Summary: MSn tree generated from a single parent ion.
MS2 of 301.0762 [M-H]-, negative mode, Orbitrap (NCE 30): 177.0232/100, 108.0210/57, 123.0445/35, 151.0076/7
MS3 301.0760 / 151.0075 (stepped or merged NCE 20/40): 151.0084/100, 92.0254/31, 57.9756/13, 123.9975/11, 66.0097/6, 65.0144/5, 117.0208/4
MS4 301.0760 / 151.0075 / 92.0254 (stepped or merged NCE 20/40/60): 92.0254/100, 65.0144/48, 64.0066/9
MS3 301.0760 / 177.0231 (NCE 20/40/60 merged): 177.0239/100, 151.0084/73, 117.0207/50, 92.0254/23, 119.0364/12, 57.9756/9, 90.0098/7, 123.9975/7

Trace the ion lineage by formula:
C14H13N4O2S-, minus C9H10O2 gives C5H3N4S-, minus CHNS gives C4H2N3-
C14H13N4O2S-, minus C7H8O2 gives C7H5N4S-
{"formula": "C14H14N4O2S", "smiles": "COc1ccc(OCCSc2ncnc3nc[nH]c23)cc1", "name": "6-[2-(4-methoxyphenoxy)ethylsulfanyl]-7H-purine"}
